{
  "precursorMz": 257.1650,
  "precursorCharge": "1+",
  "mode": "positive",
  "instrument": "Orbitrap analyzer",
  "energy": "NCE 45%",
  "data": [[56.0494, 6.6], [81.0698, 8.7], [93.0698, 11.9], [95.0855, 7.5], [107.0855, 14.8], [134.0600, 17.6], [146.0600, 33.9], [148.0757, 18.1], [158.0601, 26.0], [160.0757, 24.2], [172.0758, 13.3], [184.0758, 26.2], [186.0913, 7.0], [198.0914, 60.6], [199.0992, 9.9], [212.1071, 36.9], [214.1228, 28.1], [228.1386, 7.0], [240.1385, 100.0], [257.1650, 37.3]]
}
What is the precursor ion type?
[M+H]+
Annotate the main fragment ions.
240.1385 C16H18NO+; 214.1228 C14H16NO+; 212.1071 C14H14NO+; 198.0914 C13H12NO+; 184.0758 C12H10NO+; 160.0757 C10H10NO+; 158.0601 C10H8NO+; 146.0600 C9H8NO+
Neutral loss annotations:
H3N (ammonia) to 240.1385
What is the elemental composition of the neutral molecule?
C16H20N2O
What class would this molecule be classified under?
Phenanthrolines
Identity:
huperzine b
Tentative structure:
CC1=CC2Cc3[nH]c(=O)ccc3C3(C1)NCCCC23
Which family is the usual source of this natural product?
Lycopodiaceae
